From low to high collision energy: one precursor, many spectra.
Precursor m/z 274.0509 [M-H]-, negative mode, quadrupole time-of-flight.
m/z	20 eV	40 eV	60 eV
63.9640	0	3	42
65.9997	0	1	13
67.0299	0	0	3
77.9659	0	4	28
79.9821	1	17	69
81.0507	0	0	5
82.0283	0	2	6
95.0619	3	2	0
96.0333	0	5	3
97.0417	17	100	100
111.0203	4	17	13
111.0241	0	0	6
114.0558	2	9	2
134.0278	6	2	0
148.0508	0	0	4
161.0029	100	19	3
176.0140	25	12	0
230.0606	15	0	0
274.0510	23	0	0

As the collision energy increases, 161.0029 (C4H5N2O3S-) gives way to 97.0417 (C4H5N2O-) as the dominant ion.
Which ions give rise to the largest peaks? 230.0606 C8H12N3O3S-; 176.0140 C4H6N3O3S-; 161.0029 C4H5N2O3S-; 97.0417 C4H5N2O-; 79.9821 H2NO2S-; 77.9659 NO2S-; 65.9997 C3NO-; 63.9640 O2S-
Q: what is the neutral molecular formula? C9H13N3O5S
Structure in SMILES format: Cc1onc(N)c1S(=O)(=O)NC1CC(C(=O)O)C1
